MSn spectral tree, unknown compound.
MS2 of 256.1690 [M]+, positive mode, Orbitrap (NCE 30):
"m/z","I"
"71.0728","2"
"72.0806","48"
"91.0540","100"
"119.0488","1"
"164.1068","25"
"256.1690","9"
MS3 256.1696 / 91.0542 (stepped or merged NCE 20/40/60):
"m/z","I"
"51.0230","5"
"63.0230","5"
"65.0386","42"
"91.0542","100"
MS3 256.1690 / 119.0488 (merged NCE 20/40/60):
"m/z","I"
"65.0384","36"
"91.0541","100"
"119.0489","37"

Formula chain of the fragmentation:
C17H22NO+, minus C10H15NO gives C7H7+
C17H22NO+, minus C9H15N gives C8H7O+
Question: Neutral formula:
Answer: C17H22NO+
Question: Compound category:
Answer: Benzene and substituted derivatives / Phenylmethylamines
Question: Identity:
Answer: Bephenium
Question: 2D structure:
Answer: C[N+](C)(CCOc1ccccc1)Cc1ccccc1
